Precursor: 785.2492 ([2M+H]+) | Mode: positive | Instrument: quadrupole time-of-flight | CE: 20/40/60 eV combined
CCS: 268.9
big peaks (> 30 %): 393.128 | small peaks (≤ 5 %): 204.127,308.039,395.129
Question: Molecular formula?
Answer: C19H21FN2O4S
Question: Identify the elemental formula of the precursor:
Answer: C38H43F2N4O8S2+
Question: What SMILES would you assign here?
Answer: O=S(=O)(Nc1cccc(C(=O)N2CCCCC2)c1)c1ccc(OC)cc1F
